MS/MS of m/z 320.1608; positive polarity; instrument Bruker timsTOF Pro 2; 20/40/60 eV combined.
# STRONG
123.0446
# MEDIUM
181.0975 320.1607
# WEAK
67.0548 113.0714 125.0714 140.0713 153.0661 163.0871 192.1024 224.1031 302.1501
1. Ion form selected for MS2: [M+H]+
2. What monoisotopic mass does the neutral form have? 319.1532
3. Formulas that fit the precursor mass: C16H21N3O4 (+1.0 ppm), C10H23F2N3O6 (-6.2 ppm), C12H17N9O2 (+9.4 ppm); 30 CHNOPSFCl formulas within 10 ppm
4. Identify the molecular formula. C16H21N3O4
5. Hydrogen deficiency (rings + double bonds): 8
6. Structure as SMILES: CCn1cc(OC2COCC2NC(=O)c2cc(C)c(C)o2)cn1
